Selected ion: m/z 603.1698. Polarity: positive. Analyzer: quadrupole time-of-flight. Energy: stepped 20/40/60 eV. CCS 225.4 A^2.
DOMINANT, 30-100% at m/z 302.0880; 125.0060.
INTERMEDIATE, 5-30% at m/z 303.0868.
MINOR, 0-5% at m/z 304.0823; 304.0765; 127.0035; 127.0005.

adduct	[2M+H]+
formula	C13H19NO3S2
precursor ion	C26H39N2O6S4+
smiles	Cc1cscc1C(=O)N(C)C1CCCC1S(C)(=O)=O
